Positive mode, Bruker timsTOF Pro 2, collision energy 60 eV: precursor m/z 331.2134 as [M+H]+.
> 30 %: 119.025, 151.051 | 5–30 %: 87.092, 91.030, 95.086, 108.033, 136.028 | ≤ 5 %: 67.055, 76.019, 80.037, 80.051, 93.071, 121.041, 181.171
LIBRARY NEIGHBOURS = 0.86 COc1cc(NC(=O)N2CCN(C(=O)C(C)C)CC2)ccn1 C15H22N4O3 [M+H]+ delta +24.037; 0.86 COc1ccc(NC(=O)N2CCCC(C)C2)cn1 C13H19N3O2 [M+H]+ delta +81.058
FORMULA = C18H26N4O2
PRECURSOR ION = C18H27N4O2+
FRAGMENTS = 151.051 C7H7N2O2+, 119.025 C6H3N2O+, 95.086 C7H11+
RDBE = 8
GROUPS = methoxy, tertiary amine, urea, pyridine, piperazine
NAME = 4-{bicyclo[2.2.1]heptan-2-yl}-N-(2-methoxypyridin-4-yl)piperazine-1-carboxamide
SMILES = COc1cc(NC(=O)N2CCN(C3CC4CCC3C4)CC2)ccn1
